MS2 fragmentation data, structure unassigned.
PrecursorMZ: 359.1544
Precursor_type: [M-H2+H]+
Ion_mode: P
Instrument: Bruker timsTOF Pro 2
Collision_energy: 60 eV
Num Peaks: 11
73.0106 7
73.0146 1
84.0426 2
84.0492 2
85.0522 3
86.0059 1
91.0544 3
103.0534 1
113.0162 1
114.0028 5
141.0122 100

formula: C18H24N4O2S
smiles: c1ccccc1CN1CCC(O)(CN(C)C(=O)Nc2ncc(C)s2)C1
name: 3-[(1-benzyl-3-hydroxypyrrolidin-3-yl)methyl]-3-methyl-1-(5-methyl-1,3-thiazol-2-yl)urea
